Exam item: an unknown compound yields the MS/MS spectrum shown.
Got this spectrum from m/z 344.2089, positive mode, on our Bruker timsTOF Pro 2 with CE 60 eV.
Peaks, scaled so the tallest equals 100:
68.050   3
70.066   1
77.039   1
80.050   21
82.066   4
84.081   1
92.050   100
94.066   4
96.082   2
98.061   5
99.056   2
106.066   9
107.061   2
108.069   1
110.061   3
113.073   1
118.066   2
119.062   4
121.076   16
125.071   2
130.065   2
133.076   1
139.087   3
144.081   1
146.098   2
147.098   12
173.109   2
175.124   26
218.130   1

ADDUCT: [M+H]+
FORMULA: C18H25N5O2
SMILES: N(C(=O)NCc1c(C)noc1C)C1CCN(Cc2ccncc2)CC1
